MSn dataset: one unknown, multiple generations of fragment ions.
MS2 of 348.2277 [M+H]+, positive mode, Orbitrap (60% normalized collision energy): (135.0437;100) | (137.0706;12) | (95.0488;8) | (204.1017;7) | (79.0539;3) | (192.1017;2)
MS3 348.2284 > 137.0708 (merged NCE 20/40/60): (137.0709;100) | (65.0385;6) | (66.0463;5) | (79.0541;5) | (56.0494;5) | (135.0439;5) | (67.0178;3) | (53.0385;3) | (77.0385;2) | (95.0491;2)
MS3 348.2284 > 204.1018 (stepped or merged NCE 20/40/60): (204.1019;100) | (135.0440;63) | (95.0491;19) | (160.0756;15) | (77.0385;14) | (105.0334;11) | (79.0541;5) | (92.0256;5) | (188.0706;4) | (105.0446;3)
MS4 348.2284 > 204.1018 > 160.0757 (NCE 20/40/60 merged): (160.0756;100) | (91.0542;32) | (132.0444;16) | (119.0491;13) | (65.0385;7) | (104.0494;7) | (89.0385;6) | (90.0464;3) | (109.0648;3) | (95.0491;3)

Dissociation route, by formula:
C19H30N3O3+ -(C12H21NO2)-> C7H9N2O+
C19H30N3O3+ -(C7H16N2O)-> C12H14NO2+ -(C2H4O)-> C10H10NO+
formula: C19H29N3O3
smiles: CCN(CC)C(=O)CN1CCCN(C(=O)c2ccccc2OC)CC1
